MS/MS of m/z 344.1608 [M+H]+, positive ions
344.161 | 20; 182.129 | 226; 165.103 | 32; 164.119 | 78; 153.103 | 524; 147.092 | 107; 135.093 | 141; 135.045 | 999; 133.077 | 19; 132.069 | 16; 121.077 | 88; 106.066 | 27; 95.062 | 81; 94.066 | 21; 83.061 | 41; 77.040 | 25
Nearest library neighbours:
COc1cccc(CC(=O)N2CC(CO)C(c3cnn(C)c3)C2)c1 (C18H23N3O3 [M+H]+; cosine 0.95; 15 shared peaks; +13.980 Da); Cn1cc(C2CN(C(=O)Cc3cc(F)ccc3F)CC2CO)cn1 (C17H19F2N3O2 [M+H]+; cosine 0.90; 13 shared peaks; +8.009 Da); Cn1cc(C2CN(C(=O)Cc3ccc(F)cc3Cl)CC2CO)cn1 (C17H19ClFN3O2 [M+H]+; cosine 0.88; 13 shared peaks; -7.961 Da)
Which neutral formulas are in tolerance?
C18H21N3O4 (+0.9 ppm), C14H28F2NO2PS (-3.3 ppm), C13H21F4N3O3 (+4.7 ppm), C18H21F4NO (-7.0 ppm), C12H26ClN3O6 (+7.3 ppm); 51 CHNOPSFCl formulas within 10 ppm
Which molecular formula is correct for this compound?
C18H21N3O4
Determine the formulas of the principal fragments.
182.129 C9H16N3O+; 164.119 C9H14N3+; 153.103 C8H13N2O+; 147.092 C9H11N2+; 135.093 C8H11N2+; 135.045 C8H7O2+; 121.077 C7H9N2+; 95.062 C5H7N2+
Which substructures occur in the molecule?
amide; alcohol; benzene ring; pyrrolidine; pyrazole
Annotated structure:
Cn1cc(C2CN(C(=O)Cc3ccc4c(c3)OCO4)CC2CO)cn1
What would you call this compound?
2-(1,3-dioxaindan-5-yl)-1-[(3S,4R)-3-(hydroxymethyl)-4-(1-methyl-1H-pyrazol-4-yl)pyrrolidin-1-yl]ethan-1-one
MS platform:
Bruker timsTOF Pro 2
Which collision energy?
40 eV
Collision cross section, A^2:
186.6
